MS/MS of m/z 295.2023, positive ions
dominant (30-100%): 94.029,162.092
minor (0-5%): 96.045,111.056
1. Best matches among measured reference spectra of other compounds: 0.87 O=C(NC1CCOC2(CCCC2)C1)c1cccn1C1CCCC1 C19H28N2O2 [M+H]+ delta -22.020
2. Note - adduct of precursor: [M+H]+
3. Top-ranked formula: C16H26N2O3
4. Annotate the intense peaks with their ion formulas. 162.092 C10H12NO+; 94.029 C5H4NO+
5. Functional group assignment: amide; alcohol; methoxy
6. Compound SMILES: COCC(C)(CCO)NC(=O)c1cccn1C1CCCC1
7. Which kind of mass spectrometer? Bruker timsTOF Pro 2
8. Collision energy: 40 eV
9. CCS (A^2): 171.3
